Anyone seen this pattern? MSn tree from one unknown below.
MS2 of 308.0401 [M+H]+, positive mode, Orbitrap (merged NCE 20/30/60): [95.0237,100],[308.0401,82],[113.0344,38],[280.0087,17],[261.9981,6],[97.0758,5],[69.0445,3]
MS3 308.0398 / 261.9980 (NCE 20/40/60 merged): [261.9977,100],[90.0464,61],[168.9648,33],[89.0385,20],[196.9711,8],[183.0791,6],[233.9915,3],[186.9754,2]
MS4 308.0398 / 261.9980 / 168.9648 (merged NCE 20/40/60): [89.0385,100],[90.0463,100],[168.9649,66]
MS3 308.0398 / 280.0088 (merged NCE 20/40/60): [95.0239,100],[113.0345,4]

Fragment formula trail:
C13H15BrN3O+, minus C2H6O gives C11H9BrN3+, minus C4H3N3 gives C7H6Br+
C13H15BrN3O+, minus C2H4 gives C11H11BrN3O+
Molecular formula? C13H14BrN3O. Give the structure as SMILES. CCn1nccc1C(=O)Nc1ccc(Br)c(C)c1.
